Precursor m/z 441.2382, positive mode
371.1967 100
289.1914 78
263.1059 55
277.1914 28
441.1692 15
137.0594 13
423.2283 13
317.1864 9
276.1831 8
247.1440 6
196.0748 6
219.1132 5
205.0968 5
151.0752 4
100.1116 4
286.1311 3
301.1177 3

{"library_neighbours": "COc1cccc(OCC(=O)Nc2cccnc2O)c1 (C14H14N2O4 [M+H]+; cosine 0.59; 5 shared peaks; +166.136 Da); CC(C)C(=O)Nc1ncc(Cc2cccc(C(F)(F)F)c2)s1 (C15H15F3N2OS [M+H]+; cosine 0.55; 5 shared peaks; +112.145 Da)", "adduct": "[M+H]+", "formula": "C25H32N2O5", "fragments": "423.2283 C25H31N2O4+, 371.1967 C21H27N2O4+, 317.1864 C18H25N2O3+, 289.1914 C17H25N2O2+, 277.1914 C16H25N2O2+, 276.1831 C16H24N2O2+, 247.1440 C14H19N2O2+, 137.0594 C8H9O2+", "groups": "amide; lactam; methoxy; benzene ring", "smiles": "c1cc2c(cc1NC(=O)COc1cccc(OC)c1)N(CCC(C)C)C(=O)C(C)(C)CO2", "instrument": "Orbitrap ID-X", "collision_energy": "30% (normalized)"}
